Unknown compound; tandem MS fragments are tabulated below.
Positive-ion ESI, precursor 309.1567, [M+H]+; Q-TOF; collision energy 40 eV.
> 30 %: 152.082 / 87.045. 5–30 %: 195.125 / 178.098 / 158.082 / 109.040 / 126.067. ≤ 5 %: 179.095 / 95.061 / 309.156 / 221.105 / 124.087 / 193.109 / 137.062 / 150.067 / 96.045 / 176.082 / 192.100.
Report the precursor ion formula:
C14H21N4O4+
Give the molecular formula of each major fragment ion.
195.125 C9H15N4O+; 178.098 C9H12N3O+; 158.082 C7H12NO3+; 152.082 C7H10N3O+; 87.045 C4H7O2+
What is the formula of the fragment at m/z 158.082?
C7H12NO3+
What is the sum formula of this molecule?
C14H20N4O4
In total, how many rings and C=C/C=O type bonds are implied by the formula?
7
Structure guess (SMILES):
COc1ccnc(N2CCN(C(=O)C3COCCO3)CC2)n1
